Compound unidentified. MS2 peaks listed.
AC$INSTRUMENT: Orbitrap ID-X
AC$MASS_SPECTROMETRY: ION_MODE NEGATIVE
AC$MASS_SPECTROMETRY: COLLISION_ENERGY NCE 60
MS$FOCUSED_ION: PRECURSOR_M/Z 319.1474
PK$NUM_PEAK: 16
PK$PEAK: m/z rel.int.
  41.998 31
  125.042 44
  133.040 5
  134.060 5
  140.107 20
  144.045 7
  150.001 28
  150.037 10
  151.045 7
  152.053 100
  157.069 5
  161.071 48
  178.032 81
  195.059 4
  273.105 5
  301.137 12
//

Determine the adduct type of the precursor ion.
[M-H]-
neutral_monoisotopic_mass:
320.1558
Precursor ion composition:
C17H23N2O2S-
MS2 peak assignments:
178.032 C9H8NOS-, 152.053 C8H10NS-, 41.998 CNO-
Deduce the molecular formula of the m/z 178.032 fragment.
C9H8NOS-
Going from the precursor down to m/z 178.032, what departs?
C8H15NO
Which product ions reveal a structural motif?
41.998 = cyanate
Formula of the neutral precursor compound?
C17H24N2O2S
Calc. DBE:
7
List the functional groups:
amide; thiophene
Proposed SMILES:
NC(=O)c1c(NC(=O)CCC2CCCC2)sc2c1CCCC2
